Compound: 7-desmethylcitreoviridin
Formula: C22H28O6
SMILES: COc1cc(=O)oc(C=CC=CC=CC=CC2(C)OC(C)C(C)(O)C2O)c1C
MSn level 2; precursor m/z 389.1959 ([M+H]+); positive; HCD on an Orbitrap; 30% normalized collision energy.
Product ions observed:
>30%: 89.0594, 139.0388, 221.0811. 5-30%: 71.0488, 95.0488, 119.0853, 123.0803, 125.0231, 129.0697, 147.0802, 151.0752, 167.0702, 179.0703, 191.0704, 283.1332, 301.1437.
